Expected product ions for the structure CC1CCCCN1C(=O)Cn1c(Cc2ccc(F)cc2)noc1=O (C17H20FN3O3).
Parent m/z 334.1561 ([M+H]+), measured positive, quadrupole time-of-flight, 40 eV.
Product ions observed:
83.0863 / 3 [C6H11+]; 98.0972 / 3 [C6H12N+]; 100.1128 / 8 [C6H14N+]
109.0456 / 94 [C7H6F+]; 124.0567 / 12; 134.0405 / 2
135.0491 / 100; 146.0412 / 5; 150.0596 / 4 [C8H7FN2+]
163.0678 / 95 [C9H8FN2+]; 191.0624 / 12 [C10H8FN2O+]; 207.0573 / 9 [C10H8FN2O2+]
CCS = 170.4
